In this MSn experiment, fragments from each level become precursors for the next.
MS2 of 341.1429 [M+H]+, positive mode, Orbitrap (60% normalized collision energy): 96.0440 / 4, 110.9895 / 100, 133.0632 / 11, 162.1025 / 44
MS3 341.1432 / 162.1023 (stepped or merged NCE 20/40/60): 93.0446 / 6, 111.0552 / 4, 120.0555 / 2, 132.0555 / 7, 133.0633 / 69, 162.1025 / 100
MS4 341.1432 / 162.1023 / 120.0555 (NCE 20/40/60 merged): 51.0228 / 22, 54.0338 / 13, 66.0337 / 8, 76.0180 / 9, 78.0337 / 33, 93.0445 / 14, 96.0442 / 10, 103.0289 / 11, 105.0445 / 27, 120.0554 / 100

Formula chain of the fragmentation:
C18H21N4OS+, minus C9H9NOS gives C9H12N3+, minus C3H6 gives C6H6N3+
So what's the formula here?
C18H20N4OS
Structure, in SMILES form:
CCCc1nc2cccnc2n1C1CCN(C(=O)c2ccsc2)C1
Compound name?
3-{2-PROPYL-3H-IMIDAZO[4,5-B]PYRIDIN-3-YL}-1-(THIOPHENE-3-CARBONYL)PYRROLIDINE
